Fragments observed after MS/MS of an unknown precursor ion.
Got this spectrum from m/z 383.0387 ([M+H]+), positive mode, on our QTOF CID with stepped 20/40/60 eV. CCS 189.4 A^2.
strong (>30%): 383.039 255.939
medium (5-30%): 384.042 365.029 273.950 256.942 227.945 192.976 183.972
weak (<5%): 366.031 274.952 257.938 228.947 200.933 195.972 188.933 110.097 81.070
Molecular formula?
C17H16Cl2N2O2S
Give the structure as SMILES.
O=C(c1csc(-c2ccc(Cl)c(Cl)c2)n1)N1CC2CCC(O)C2C1
